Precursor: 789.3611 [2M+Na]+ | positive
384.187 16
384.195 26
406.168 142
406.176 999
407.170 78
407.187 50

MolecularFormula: C21H25N3O4
MS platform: Bruker timsTOF Pro 2
Collision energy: 40 eV
CCS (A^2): 280.8
